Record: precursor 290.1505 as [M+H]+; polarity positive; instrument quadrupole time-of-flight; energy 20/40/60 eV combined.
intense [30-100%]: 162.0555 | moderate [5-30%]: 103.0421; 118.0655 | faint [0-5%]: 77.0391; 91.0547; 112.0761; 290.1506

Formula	C15H19N3O3
Smiles	CN1CC(NCc2ccc3c(c2)oc(=O)n3C)CCC1=O
